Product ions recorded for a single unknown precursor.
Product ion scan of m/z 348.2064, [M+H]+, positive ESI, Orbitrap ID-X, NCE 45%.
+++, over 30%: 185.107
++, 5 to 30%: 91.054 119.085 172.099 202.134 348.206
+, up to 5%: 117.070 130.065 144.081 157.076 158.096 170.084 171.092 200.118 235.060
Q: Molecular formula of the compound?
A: C22H25N3O
Q: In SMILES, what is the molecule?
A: CCC(C(=O)NCCc1ccc(-c2ccnn2C)cc1)c1ccccc1
